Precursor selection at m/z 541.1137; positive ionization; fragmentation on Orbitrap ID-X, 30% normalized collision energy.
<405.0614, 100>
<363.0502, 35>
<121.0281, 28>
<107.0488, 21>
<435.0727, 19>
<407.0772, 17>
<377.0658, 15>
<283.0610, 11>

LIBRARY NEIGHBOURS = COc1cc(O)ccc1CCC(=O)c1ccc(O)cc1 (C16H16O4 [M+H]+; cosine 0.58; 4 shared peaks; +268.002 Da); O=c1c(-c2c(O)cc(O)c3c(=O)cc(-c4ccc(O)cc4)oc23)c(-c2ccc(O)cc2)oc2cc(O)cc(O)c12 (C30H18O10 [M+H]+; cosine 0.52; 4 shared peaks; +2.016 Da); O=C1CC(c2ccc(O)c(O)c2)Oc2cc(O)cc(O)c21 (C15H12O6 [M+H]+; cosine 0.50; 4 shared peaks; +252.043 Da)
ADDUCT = [M+H-H2O]+
FORMULA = C30H22O11
PRECURSOR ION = C30H21O10+
FRAGMENTS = 435.0727 C23H15O9+, 405.0614 C22H13O8+, 363.0502 C20H11O7+, 121.0281 C7H5O2+, 107.0488 C7H7O+
CLASS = Phenylpropanoids and polyketides / 2-arylbenzofuran flavonoids
SMILES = O=C1c2c(O)cc(O)cc2OC12c1c(cc(O)c3c1OC(c1ccc(O)cc1)C(O)C3)OC2(O)c1ccc(O)cc1
